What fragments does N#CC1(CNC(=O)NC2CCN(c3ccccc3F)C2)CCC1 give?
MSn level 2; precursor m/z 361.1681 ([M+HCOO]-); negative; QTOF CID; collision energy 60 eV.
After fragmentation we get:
+++ (>30%): 80.0502 [C5H6N-]
++ (5-30%): 117.0458 [C7H5N2-],118.0285 [C7H4NO-],132.0321 [C7H4N2O-],132.0448,167.0613 [C11H7N2-]
+ (<5%): 136.0550 [C8H7FN-]
Ion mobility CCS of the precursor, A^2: 188.4
